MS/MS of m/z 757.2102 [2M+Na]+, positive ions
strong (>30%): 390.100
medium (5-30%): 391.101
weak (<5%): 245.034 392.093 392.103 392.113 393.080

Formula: C18H17N5O2S
Instrument: Bruker timsTOF Pro 2
Collision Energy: 20/40/60 eV combined
Ccs: 257.0
